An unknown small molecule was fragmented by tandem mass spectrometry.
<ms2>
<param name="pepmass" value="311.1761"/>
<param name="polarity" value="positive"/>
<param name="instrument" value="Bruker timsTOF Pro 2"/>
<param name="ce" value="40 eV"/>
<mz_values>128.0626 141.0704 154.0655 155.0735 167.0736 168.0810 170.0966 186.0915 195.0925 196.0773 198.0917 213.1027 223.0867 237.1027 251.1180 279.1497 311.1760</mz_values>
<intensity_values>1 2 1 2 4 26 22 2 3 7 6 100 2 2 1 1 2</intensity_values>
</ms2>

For [M+H]+ the neutral molecule weighs 311.1761 - 1.0073 = 310.1688.
Against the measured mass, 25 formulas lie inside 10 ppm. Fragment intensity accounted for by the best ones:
C10H24FN6O2P +1.9 ppm, 93%
C19H22N2O2 +2.2 ppm, 100%
C9H20F2N8O2 +3.5 ppm, 97%
C11H26N4O4S +4.3 ppm, 98%
Coverage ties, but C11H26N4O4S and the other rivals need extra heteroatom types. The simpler C19H22N2O2 is right (+2.2 ppm; RDBE 10).
Main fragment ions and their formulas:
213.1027 C13H13N2O+, loss of C6H10O
198.0917 C13H12NO+, loss of C6H11NO
196.0773 C13H10NO+, loss of C6H13NO
170.0966 C12H12N+, loss of C7H11NO2
168.0810 C12H10N+, loss of C7H13NO2
Give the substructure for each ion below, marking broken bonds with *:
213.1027 *NC(=O)c1cncc(-c2cccc(C)c2)c1
198.0917 *C(=O)c1cncc(-c2cccc(C)c2)c1
196.0773 *C(=O)c1cncc(-c2cccc(C)c2)c1
170.0966 *c1cncc(-c2cccc(C)c2)c1
Identified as COCC(NC(=O)c1cncc(-c2cccc(C)c2)c1)C1CC1 (molecular formula C19H22N2O2).
